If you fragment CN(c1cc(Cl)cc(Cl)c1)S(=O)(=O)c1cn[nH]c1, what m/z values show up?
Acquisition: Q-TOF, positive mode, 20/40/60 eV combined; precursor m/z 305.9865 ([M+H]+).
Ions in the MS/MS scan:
68.0375 0.18
111.0002 0.06
130.9921 0.05
138.0110 0.05
139.0183 0.09
140.0257 0.04
145.9680 0.06
173.9875 0.83
174.9952 0.88
305.9868 1.00
CCS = 173.0
